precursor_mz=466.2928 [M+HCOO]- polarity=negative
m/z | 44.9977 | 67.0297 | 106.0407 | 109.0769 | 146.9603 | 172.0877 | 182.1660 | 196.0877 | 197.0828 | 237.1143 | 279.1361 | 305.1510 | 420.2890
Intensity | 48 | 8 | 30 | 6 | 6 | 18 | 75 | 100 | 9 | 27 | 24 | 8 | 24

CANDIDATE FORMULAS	C16H36F5N7 (-1.5 ppm), C24H35N7 (-1.9 ppm), C21H44FN3S2 (-3.5 ppm), C21H36FN7O (-4.6 ppm); 16 CHNOPSFCl formulas within 5 ppm
FORMULA	C24H35N7
FRAGMENTS	420.2890 C24H34N7-, 305.1510 C17H17N6-, 279.1361 C15H15N6-, 172.0877 C10H10N3-, 106.0407 C5H4N3-
CLASS	Aminoquinolines and derivatives
SMILES	CCN(CC)CCCC(C)Nc1nc(C)cc(Nc2ccc3nc(C)cc(N)c3c2)n1
INSTRUMENT	Orbitrap ID-X
COLLISION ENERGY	NCE 60
